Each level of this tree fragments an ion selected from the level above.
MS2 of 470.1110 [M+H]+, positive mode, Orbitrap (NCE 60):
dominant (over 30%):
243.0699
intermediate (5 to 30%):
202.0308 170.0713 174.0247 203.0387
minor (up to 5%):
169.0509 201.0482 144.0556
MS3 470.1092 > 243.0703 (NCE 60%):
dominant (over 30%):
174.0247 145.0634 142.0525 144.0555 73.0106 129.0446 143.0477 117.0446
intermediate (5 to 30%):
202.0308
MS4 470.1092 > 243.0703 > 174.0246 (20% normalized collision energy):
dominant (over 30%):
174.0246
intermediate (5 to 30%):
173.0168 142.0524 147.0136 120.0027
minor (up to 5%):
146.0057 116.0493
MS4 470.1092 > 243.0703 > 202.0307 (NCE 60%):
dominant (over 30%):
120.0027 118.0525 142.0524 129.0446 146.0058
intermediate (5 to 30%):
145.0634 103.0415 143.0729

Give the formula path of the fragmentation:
C25H20N5OS2+ -(C13H9NOS)-> C12H11N4S+ -(C3H5)-> C9H6N4S+
Question: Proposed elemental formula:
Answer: C25H19N5OS2
Question: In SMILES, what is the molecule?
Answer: CCC(Sc1nnc2c(n1)[nH]c1ccccc12)C(=O)N1c2ccccc2Sc2ccccc21
Question: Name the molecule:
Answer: inauhzin
